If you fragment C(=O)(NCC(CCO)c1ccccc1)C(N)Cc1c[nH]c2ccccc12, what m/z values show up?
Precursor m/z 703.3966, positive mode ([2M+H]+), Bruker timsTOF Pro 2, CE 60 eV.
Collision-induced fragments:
	(130.0631, 0.20)
	(131.0867, 0.64)
	(132.0803, 0.19)
	(144.0817, 1.00)
	(159.0906, 0.89)
	(170.0585, 0.33)
